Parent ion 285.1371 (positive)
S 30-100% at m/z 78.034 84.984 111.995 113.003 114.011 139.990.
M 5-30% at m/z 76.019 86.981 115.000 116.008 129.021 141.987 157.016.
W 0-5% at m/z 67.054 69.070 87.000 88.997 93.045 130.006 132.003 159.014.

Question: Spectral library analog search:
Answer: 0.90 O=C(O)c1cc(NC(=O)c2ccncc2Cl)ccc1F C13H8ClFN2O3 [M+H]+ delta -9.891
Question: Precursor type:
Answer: [M+H]+
Question: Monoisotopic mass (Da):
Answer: 284.1292
Question: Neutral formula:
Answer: C14H21ClN2O2
Question: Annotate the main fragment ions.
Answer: 114.011 C5H5ClN+; 111.995 C5H3ClN+; 78.034 C5H4N+
Question: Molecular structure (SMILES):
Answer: CCC(CC)(CCO)CNC(=O)c1ccncc1Cl
Question: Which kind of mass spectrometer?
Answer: Bruker timsTOF Pro 2
Question: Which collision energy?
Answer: 60 eV
Question: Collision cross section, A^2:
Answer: 172.0
